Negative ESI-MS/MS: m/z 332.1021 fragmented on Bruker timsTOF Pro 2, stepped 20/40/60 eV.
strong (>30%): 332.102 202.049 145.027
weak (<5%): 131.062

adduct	[M-H]-
candidate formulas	C12H20FN5OS2 (+0.1 ppm), C13H20ClN3O5 (+0.7 ppm), C17H14F3N3O (+1.4 ppm), C7H15F4N9S (-4.0 ppm); 67 CHNOPSFCl formulas within 10 ppm
formula	C17H14F3N3O
precursor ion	C17H13F3N3O-
fragments	202.049 C9H7F3NO-; 145.027 C7H4F3-
smiles	CN(Cc1nc2ccccc2[nH]1)C(=O)c1ccc(C(F)(F)F)cc1
name	N-[(1H-1,3-benzodiazol-2-yl)methyl]-N-methyl-4-(trifluoromethyl)benzamide
